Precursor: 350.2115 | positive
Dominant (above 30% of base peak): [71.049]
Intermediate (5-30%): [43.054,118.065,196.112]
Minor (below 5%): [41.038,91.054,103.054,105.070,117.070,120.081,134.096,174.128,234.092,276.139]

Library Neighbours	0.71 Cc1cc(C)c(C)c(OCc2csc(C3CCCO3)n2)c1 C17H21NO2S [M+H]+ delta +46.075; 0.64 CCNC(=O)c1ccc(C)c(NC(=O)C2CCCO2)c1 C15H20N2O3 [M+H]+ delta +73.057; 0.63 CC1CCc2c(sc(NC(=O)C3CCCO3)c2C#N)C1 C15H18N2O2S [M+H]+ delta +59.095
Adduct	[M+H]+
Neutral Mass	349.2042
Formula	C23H27NO2
Fragments	196.112 C14H14N+, 118.065 C8H8N+, 71.049 C4H7O+
Smiles	CC1(c2ccccc2)CC(C)(C)N(C(=O)C2CCCO2)c2ccccc21
Instrument	Orbitrap ID-X
Collision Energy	NCE 60
